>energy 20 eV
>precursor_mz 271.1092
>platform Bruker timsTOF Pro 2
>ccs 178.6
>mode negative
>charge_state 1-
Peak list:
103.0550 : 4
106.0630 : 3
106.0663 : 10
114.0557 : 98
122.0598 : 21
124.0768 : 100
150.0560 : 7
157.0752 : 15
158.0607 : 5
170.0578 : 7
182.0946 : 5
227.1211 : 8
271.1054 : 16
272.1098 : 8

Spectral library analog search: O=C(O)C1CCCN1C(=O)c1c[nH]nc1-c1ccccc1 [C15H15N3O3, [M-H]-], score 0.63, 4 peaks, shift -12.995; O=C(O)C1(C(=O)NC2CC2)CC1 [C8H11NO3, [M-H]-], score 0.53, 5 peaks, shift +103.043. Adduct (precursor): [M-H]-. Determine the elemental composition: C15H16N2O3. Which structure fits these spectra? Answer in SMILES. n1oc(CN2CCCC2C(=O)O)cc1-c1ccccc1.
